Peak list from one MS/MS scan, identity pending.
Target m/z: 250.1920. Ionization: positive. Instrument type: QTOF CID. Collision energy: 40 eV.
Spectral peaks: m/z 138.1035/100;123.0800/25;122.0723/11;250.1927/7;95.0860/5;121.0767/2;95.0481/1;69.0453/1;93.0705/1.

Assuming [M+H]+, subtracting the adduct gives 250.1920 - 1.0073 = 249.1847 Da for the neutral.
Candidate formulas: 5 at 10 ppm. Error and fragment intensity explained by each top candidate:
C11H24FN3O2 -2.1 ppm, 78%
C14H23N3O +2.5 ppm, 100%
C12H28NO2P -4.2 ppm, 77%
Top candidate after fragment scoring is C14H23N3O at +2.5 ppm with RDBE 5.
Observed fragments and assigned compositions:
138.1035 C7H12N3+, loss of C7H12O
122.0723 C6H8N3+, loss of C8H16O
95.0860 C7H11+, loss of C7H13N3O
Formula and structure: C14H23N3O; CC(C)c1nccc(NC2CCCCC2CO)n1
